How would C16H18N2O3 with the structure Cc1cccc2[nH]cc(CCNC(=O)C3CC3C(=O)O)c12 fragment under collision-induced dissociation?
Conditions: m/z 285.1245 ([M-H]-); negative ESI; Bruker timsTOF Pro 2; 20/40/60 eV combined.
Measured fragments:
84.046|46 110.026|19 130.068|3 173.108|5 241.135|80 267.114|6
285.125|100
